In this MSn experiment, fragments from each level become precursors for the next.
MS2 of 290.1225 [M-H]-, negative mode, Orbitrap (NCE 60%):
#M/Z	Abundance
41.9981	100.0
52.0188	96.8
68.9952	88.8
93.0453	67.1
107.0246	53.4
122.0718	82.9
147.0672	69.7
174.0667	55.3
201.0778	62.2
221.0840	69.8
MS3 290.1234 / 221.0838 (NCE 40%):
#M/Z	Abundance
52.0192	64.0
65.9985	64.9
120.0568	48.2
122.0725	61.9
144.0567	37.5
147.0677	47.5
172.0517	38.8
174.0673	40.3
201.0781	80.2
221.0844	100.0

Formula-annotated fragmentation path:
C11H15F3N5O-, minus CH5F2N gives C10H10FN4O-
1. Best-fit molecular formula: C11H16F3N5O
2. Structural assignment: NCCC(NC(=O)c1n[nH]c2c1CNCC2)C(F)(F)F
